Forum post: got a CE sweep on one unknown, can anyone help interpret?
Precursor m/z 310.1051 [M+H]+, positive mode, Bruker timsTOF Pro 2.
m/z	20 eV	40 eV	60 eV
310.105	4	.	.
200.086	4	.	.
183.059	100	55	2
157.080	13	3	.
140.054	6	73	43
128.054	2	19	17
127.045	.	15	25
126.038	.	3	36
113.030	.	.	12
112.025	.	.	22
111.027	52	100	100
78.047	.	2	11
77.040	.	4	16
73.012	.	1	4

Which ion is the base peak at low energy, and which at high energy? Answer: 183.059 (C8H11N2OS+) and 111.027 (C6H7S+), respectively.
Top-ranked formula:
C14H19N3OS2
Candidate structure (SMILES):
Cc1csc(C(C)CNC(=O)NCc2ccc(C)s2)n1
Compound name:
1-[2-(4-methyl-1,3-thiazol-2-yl)propyl]-3-[(5-methylthiophen-2-yl)methyl]urea
